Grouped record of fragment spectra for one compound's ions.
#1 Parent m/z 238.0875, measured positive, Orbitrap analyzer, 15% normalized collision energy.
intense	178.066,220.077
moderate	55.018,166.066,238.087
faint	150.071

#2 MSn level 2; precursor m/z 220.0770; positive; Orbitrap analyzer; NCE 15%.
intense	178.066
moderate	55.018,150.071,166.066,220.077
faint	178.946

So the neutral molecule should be 237.0802 from 238.0875 as [M+H]+, 237.0803 from 220.0770 as [M+H-H2O]+.
{"formula": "C12H12FNO3", "fragments": "from the [M+H]+ precursor, 220.077 C12H11FNO2+, 178.066 C10H9FNO+, 166.066 C9H9FNO+, 55.018 C3H3O+", "smiles": "O=C(O)CCN1C(=O)CCc2cc(F)ccc21"}
